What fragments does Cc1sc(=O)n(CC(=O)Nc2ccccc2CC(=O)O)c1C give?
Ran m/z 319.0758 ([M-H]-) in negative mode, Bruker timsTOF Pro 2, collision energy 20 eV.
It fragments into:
data <- data.frame(mz = c(275.0861, 231.0962, 168.0129, 142.0335, 128.0176, 108.0457, 85.0120),
  abundance = c(100, 5, 13, 25, 5, 40, 2))
